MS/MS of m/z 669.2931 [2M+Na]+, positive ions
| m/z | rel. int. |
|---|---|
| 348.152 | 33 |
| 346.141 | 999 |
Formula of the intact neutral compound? C20H21NO3. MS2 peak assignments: 346.141 C20H21NNaO3+. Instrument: Bruker timsTOF Pro 2. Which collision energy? 20 eV. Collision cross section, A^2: 247.1.
